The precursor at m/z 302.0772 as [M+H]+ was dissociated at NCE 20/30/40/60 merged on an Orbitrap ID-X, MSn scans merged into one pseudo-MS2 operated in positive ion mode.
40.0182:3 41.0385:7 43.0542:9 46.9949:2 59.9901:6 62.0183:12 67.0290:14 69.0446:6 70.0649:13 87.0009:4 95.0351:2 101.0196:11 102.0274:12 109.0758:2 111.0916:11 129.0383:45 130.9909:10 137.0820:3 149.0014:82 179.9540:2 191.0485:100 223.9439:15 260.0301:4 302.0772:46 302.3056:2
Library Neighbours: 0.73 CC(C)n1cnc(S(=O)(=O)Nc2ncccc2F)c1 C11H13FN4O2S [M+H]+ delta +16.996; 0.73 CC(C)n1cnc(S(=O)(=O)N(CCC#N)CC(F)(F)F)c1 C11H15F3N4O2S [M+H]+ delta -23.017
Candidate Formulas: C12H13F2N3O2S (+0.9 ppm), C9H14F3N3O3S (-2.9 ppm), C7H8F5N7O (-3.7 ppm); 22 CHNOPSFCl formulas within 5 ppm
Formula: C12H13F2N3O2S
Fragments: 130.9909 C3H3N2O2S+; 111.0916 C6H11N2+; 67.0290 C3H3N2+
Rdbe: 7
Smiles: CC(C)n1cnc(S(=O)(=O)Nc2ccc(F)c(F)c2)c1
